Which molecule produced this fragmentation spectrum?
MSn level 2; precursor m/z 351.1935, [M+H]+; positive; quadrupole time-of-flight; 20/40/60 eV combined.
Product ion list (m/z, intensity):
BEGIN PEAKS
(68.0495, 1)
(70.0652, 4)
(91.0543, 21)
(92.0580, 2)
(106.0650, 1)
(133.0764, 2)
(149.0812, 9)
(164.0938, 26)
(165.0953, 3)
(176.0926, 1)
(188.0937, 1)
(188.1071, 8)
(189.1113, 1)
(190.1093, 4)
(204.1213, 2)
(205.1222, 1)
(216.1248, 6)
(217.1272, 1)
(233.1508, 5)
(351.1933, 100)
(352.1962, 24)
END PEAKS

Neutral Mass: 350.1855
Precursor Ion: C19H23N6O+
Fragments: 233.1508 C11H17N6+; 216.1248 C11H14N5+; 190.1093 C9H12N5+; 188.1071 C12H14NO+; 164.0938 C7H10N5+; 149.0812 C7H9N4+; 91.0543 C7H7+; 70.0652 C4H8N+
Diagnostic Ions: 91.0543 = benzyl/tropylium; 70.0652 = pyrrolinium (proline/pyrrolidine immonium)
Formula: C19H22N6O
Rdbe: 12
Groups: amide, aniline nitrogen, benzene ring, pyrrolidine
Name: 1-[3-({3-ethyl-[1,2,4]triazolo[4,3-b]pyridazin-6-yl}amino)pyrrolidin-1-yl]-2-phenylethan-1-one
Smiles: CCc1nnc2ccc(NC3CCN(C(=O)Cc4ccccc4)C3)nn12
